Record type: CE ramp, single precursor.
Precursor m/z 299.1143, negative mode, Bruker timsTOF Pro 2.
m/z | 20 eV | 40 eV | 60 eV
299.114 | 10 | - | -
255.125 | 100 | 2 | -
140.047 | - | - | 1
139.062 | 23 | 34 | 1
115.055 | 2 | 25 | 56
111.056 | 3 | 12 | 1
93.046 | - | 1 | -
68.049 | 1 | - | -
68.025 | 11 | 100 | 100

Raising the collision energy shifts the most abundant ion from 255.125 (C14H15N4O-) to 68.025 (C2H2N3-).
1. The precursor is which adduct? [M-H]-
2. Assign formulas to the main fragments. 255.125 C14H15N4O-, 139.062 C5H7N4O-, 115.055 C9H7-, 68.025 C2H2N3-
3. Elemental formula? C15H16N4O3
4. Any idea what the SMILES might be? c1cn(CCC(=O)NC2CC(C(=O)O)c3ccccc32)nn1
